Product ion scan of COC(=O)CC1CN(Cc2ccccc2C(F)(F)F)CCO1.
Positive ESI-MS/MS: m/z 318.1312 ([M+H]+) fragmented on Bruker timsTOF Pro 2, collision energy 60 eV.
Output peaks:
83.0295:4 99.0234:3[C8H3+] 99.0446:6[C5H7O2+] 109.0452:92[C7H6F+] 119.0298:9 139.0357:7[C8H5F2+] 147.0355:2 159.0419:100[C8H6F3+]
